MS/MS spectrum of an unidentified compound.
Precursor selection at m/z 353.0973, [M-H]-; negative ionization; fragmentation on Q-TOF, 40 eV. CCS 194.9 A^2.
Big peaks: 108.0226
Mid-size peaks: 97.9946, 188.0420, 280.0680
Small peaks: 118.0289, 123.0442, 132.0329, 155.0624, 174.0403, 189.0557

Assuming [M-H]-, what neutral mass results? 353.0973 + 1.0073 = 354.1046 Da.
Of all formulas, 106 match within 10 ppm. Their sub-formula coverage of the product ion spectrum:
C12H18N8OS2 +0.2 ppm, 100%
C16H19FN2O4S -1.1 ppm, 100%
C17H12F2N6O +1.4 ppm, 100%
C14H13F3N6O2 -1.8 ppm, 100%
C19H18N2O3S +2.2 ppm, 100%
Although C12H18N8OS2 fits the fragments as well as C19H18N2O3S does, the formula is C19H18N2O3S (+2.2 ppm, RDBE 12).
Assigned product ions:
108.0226 C6H4O2-, loss of C13H13N2OS
97.9946 C3H2N2S-, loss of C16H15O3
Bond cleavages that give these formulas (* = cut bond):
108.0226 *Oc1ccc(O*)cc1
97.9946 *Nc1ncc(*)s1
Confirmed: COc1ccc(OCC(=O)Nc2ncc(Cc3ccccc3)s2)cc1 (C19H18N2O3S).
